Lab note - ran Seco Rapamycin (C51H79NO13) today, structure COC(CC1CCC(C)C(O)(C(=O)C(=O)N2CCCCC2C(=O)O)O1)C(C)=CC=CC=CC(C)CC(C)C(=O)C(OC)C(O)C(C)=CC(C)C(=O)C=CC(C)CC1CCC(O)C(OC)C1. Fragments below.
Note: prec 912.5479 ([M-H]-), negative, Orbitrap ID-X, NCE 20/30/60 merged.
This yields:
1) 69.0341[23] (C4H5O-)
2) 97.0653[30] (C6H9O-)
3) 101.0603[74] (C5H9O2-)
4) 128.0713[20] (C6H10NO2-)
5) 147.1173[36]
6) 167.0585[80] (C8H9NO3-)
7) 168.0661[49] (C8H10NO3-)
8) 229.1590[20]
9) 261.1850[29]
10) 321.2055[100] (C19H29O4-)
11) 590.3319[28] (C32H48NO9-)
12) 912.5444[40] (C51H78NO13-)
